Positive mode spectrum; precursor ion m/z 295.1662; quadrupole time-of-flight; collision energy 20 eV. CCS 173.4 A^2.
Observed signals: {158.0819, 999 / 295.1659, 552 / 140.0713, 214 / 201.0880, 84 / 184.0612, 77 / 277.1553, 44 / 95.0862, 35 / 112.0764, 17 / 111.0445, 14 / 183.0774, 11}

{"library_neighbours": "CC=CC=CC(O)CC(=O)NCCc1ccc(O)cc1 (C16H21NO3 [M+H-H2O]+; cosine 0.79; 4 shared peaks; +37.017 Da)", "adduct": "[M+H]+", "neutral_mass": "294.1580", "formula": "C15H22N2O4", "fragments": "201.0880 C8H13N2O4+, 158.0819 C7H12NO3+, 140.0713 C7H10NO2+", "smiles": "N(C(=O)N1CC2COCC2(C(=O)O)C1)C1CC2(CCC2)C1"}
